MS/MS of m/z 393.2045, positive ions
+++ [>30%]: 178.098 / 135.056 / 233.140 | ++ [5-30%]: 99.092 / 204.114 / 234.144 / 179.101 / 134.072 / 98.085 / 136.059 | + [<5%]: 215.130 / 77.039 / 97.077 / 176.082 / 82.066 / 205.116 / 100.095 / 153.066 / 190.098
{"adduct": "[M+H]+", "candidate_formulas": "C19H29N4O3P (-1.3 ppm), C12H26FN10O2P (+2.6 ppm), C21H24N6O2 (+2.9 ppm), C23H33ClOS (+8.1 ppm); 87 CHNOPSFCl formulas within 10 ppm", "formula": "C21H24N6O2", "fragments": "233.140 C12H17N4O+; 204.114 C11H14N3O+; 178.098 C9H12N3O+; 135.056 C7H7N2O+; 99.092 C5H11N2+", "smiles": "C(=O)(c1cc(C2CC2)[nH]n1)N1CCN(Cc2nc(-c3ccccc3C)no2)CC1", "instrument": "Bruker timsTOF Pro 2", "collision_energy": "40 eV", "ccs": "194.8"}
